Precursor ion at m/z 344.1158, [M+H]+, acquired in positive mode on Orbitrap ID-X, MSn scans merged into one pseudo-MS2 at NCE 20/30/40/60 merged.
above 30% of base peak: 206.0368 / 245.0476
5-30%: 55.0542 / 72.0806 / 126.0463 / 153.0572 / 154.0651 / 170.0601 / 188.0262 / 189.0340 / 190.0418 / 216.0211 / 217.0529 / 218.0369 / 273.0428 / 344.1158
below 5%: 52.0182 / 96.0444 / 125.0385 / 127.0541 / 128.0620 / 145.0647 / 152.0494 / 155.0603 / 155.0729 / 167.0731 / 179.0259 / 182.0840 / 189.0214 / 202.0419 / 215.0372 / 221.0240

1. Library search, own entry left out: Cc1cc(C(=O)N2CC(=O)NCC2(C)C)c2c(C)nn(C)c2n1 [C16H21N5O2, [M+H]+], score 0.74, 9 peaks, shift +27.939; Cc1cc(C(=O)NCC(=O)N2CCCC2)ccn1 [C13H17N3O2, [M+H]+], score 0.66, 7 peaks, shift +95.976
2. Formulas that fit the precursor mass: C13H23F2NO3S2 (-0.6 ppm), C18H18ClN3O2 (-0.7 ppm), C15H22Cl2F3N (+1.1 ppm), C10H22ClN5O4S (+1.2 ppm), C12H19F2NO8 (+1.9 ppm); 30 CHNOPSFCl formulas within 5 ppm
3. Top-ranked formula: C18H18ClN3O2
4. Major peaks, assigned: 245.0476 C13H10ClN2O+; 216.0211 C12H7ClNO+; 154.0651 C11H8N+
5. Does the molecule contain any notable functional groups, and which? amide, benzene ring, pyridine, aryl chloride
6. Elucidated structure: O=C(CNC(=O)c1cncc(-c2ccc(Cl)cc2)c1)NCC1CC1
